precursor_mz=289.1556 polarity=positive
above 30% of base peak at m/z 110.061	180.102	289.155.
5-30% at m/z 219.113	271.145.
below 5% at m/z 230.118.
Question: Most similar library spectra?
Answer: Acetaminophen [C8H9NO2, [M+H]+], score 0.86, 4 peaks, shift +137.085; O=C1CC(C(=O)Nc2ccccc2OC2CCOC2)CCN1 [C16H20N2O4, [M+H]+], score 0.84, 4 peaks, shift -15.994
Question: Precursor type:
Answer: [M+H]+
Question: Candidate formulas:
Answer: C16H20N2O3 (+3.2 ppm), C9H17FN8O2 (+8.6 ppm), C11H18F2N6O (-9.3 ppm); 21 CHNOPSFCl formulas within 10 ppm
Question: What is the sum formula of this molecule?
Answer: C16H20N2O3
Question: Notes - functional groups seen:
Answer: amide; benzene ring
Question: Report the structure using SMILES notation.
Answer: Cc1nc(COc2cccc(NC(=O)C(C)C)c2)oc1C
Question: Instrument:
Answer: Bruker timsTOF Pro 2
Question: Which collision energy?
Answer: 20 eV
Question: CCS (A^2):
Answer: 165.5
